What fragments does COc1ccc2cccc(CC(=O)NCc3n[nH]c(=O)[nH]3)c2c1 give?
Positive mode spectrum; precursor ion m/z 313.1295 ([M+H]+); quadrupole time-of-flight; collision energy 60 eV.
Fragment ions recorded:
INTENSE: m/z 128.0627 [C10H8+],171.0812 [C12H11O+],98.0351 [C3H4N3O+],156.0578
MODERATE: m/z 141.0704 [C11H9+],115.0539 [C9H7+]
FAINT: m/z 127.0551 [C10H7+],86.0350 [C2H4N3O+]
